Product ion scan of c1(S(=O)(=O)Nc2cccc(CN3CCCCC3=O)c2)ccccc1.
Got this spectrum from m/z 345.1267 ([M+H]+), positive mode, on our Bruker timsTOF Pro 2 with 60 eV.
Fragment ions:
77.0390 / 22 C6H5+
78.0467 / 100 C6H6+
104.0498 / 12 C7H6N+
106.0656 / 18 C7H8N+
107.0731 / 16 C7H9N+
153.0701 / 19
154.0777 / 12
155.0860 / 20
165.0706 / 62
167.0736 / 34
180.0813 / 30
181.0880 / 17
Collision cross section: 178.2
